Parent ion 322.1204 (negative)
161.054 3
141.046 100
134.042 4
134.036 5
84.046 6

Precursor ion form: [M+HCOO]-
Which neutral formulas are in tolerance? C14H16FN3O2 (-1.7 ppm), C9H19N5O3S (+4.8 ppm), C9H19F4N3S (-5.0 ppm), C13H21ClFNO2 (-8.3 ppm); 19 CHNOPSFCl formulas within 10 ppm
Molecular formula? C14H16FN3O2
What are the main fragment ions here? 161.054 C9H6FN2-; 141.046 C9H5N2-; 134.042 C8H5FN-; 84.046 C4H6NO-
Which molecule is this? (2R,3S)-4-[(4-cyano-3-fluorophenyl)methyl]-2-methylmorpholine-3-carboxamide
2D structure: C1CN(Cc2ccc(C#N)c(F)c2)C(C(N)=O)C(C)O1
MS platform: Bruker timsTOF Pro 2
CE: 60 eV
Collision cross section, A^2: 172.7
